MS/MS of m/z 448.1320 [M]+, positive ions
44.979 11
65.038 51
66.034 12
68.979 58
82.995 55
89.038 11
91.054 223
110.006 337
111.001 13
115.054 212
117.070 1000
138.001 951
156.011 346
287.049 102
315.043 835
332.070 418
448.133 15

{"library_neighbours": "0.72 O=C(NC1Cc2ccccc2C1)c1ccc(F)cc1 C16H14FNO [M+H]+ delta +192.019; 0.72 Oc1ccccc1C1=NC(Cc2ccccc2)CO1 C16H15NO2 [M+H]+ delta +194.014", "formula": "C24H22N3O4S+", "fragments": "332.070 C15H14N3O4S+, 315.043 C15H11N2O4S+, 156.011 C6H6NO2S+, 138.001 C6H4NOS+, 117.070 C9H9+", "diagnostic_ions": "91.054 = benzyl/tropylium", "smiles": "COc1ccccc1N1C(=O)C2SC=CC2=[N+](CC(=O)NC2CCc3ccccc32)C1=O", "instrument": "Orbitrap ID-X, MSn scans merged into one pseudo-MS2", "collision_energy": "stepped or merged NCE 15/20/40/60"}
